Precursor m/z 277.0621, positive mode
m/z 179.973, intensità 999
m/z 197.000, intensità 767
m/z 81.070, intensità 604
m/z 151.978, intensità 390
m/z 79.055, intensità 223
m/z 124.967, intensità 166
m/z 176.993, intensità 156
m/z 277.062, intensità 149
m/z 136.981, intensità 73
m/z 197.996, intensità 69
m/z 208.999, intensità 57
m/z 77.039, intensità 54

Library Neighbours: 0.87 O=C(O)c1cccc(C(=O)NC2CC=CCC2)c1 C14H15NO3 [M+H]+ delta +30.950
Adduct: [M+H-H2O]+
Formula: C11H13F3N2O2S
Fragments: 208.999 C6H4F3N2OS+, 197.000 C5H4F3N2OS+, 179.973 C5HF3NOS+, 176.993 C5H3F2N2OS+, 151.978 C4HF3NS+, 136.981 C5HN2OS+, 81.070 C6H9+, 79.055 C6H7+
Rdbe: 5
Groups: amide; alcohol; thiazole; trifluoromethyl
Smiles: C1CCC(O)(CNC(=O)c2ncsc2C(F)(F)F)C1
Instrument: Bruker timsTOF Pro 2
Collision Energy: 20/40/60 eV combined
Ccs: 159.1
